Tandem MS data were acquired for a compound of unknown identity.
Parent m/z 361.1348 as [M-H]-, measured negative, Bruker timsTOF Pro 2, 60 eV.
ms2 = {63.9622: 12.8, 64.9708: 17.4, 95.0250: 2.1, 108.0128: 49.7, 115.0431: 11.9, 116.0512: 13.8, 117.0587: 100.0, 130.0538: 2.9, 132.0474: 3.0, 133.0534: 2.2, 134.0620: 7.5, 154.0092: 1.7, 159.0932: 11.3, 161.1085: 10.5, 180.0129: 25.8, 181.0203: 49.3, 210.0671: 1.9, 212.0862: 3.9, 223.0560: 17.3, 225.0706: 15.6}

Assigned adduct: [M-H]-. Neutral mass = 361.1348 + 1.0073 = 362.1421 Da.
Of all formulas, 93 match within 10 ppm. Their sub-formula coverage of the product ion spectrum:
C17H22N4O3S +2.3 ppm, 100%
C15H27N2O4PS -2.3 ppm, 100%
C16H27ClN2O3S -2.8 ppm, 100%
Tied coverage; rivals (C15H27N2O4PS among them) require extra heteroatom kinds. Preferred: C17H22N4O3S, +2.3 ppm, RDBE 9.
Product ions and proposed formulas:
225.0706 C10H13N2O2S-, loss of C7H8N2O
223.0560 C10H11N2O2S-, loss of C7H10N2O
180.0129 C8H6NO2S-, loss of C9H15N3O
117.0587 C8H7N-, loss of C9H14N3O3S
116.0512 C8H6N-, loss of C9H15N3O3S
115.0431 C8H5N-, loss of C9H16N3O3S
108.0128 C2H6NO2S-, loss of C15H15N3O
64.9708 HO2S-, loss of C17H20N4O
63.9622 O2S-, loss of C17H21N4O
With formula C17H22N4O3S, the structure that explains the spectrum is CCNS(=O)(=O)c1ccc2c(c1)N(C(=O)c1cnn(C(C)C)c1)CC2.
